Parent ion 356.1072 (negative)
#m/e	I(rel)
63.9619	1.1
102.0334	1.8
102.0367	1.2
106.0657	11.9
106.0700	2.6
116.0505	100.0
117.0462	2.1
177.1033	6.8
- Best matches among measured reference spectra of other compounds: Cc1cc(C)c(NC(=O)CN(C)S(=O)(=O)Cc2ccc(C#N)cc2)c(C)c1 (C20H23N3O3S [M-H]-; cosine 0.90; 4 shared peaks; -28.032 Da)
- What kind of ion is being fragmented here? [M-H]-
- Candidate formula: C18H19N3O3S
- Which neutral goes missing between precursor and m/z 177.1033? C8H5NO2S
- Annotated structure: Cc1ccccc1NC(=O)CN(C)S(=O)(=O)Cc1ccc(C#N)cc1
- Instrument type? Bruker timsTOF Pro 2
- CE: 40 eV
- Collision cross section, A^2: 194.6
